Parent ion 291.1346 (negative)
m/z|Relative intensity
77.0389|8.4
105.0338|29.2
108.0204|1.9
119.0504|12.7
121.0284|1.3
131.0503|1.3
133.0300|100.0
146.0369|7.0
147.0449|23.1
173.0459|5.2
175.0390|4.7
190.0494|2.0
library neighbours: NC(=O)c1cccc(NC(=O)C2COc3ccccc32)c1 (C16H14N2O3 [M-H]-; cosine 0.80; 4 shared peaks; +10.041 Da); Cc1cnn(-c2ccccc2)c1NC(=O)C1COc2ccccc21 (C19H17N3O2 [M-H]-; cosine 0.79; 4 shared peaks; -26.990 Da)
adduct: [M-H]-
neutral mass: 292.1423
candidate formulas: C15H20N2O4 (-1.5 ppm), C15H26ClFS (-3.1 ppm), C8H17FN8O3 (+3.8 ppm), C12H21FN2O5 (-5.4 ppm); 25 CHNOPSFCl formulas within 10 ppm
formula: C15H20N2O4
rdbe: 7
smiles: O1CC(C(=O)NCCNC(C)=O)Cc2ccc(OC)cc21
name: N-{2-[(7-methoxy-3,4-dihydro-2H-1-benzopyran-3-yl)formamido]ethyl}acetamide
instrument: Bruker timsTOF Pro 2
collision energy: 60 eV
ccs: 167.9
